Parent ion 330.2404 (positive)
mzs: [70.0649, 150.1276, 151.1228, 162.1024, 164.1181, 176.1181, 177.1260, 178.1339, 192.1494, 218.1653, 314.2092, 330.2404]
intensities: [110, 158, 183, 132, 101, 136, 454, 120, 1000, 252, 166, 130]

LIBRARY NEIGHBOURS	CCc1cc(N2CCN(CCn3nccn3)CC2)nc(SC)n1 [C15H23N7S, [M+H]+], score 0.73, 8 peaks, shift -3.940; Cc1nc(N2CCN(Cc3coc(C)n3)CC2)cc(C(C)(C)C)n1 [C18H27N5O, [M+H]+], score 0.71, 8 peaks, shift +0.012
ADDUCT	[M+H]+
FORMULA	C17H27N7
SMILES	n1(CCN2CCN(c3cc(C(C)(C)C)nc(C)n3)CC2)nccn1
INSTRUMENT	Orbitrap ID-X
COLLISION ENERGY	NCE 60%
